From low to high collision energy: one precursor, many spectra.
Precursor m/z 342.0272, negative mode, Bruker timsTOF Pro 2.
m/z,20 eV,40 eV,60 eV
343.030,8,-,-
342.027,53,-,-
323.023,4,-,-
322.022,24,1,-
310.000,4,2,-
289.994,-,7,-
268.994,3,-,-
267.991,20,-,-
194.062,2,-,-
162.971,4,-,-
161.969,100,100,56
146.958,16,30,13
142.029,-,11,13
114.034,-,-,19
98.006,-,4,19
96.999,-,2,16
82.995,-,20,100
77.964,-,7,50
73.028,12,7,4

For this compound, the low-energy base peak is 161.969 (C4H4NO2S2-) and the high-energy base peak is 82.995 (C4H3S-).
{"adduct": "[M-H]-", "fragments": "322.022 C14H12NO4S2-; 267.991 C11H7FNO2S2-; 161.969 C4H4NO2S2-; 146.958 C4H3O2S2-; 142.029 C9H4NO-; 114.034 C8H4N-; 82.995 C4H3S-; 77.964 NO2S-", "formula": "C14H14FNO4S2", "smiles": "COC(=O)CC(NS(=O)(=O)c1ccsc1)c1ccc(F)cc1"}
